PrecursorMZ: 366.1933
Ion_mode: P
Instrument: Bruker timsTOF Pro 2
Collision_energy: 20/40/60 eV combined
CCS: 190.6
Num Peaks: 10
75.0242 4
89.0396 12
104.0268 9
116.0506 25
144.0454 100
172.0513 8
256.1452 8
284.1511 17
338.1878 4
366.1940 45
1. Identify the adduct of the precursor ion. [M+H]+
2. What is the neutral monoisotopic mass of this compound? 365.1852
3. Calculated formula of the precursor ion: C20H24N5O2+
4. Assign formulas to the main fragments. 284.1511 C15H18N5O+, 172.0513 C9H6N3O+, 144.0454 C9H6NO+, 116.0506 C8H6N+, 89.0396 C7H5+
5. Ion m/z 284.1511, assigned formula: C15H18N5O+
6. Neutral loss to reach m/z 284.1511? C5H6O
7. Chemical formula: C20H23N5O2
8. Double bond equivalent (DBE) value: 12
9. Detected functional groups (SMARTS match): amide; benzene ring; pyrrolidine
10. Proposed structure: C1C2CN(C(=O)C3CCC3)CC2CN1C(=O)c1ccc(-n2ccnn2)cc1
